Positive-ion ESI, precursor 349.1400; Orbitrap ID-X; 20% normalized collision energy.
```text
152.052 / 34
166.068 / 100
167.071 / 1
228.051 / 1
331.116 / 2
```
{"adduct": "[M+H]+", "formula": "C18H24N2OS2", "precursor_ion": "C18H25N2OS2+", "smiles": "c1cc(SCOCSc2ccc(N(C)C)cc2)ccc1N(C)C"}
